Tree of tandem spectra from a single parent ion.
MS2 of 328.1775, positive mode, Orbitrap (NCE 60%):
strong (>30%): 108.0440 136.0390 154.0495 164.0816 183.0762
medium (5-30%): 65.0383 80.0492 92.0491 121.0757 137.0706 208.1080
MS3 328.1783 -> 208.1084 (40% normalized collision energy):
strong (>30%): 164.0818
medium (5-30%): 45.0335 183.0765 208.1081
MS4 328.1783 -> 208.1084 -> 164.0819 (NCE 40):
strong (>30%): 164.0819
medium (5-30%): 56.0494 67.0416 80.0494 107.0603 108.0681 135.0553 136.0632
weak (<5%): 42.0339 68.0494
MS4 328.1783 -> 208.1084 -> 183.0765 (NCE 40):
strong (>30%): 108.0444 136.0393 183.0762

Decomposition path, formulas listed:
C17H22N5O2+ -(C7H8N2)-> C10H14N3O2+ -(C2H4O)-> C8H10N3O+
{"adduct": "[M+H]+", "formula": "C17H21N5O2", "smiles": "Cc1nn(C)c(=O)c(C(=O)N2CCN(c3ccccn3)CC2)c1C"}
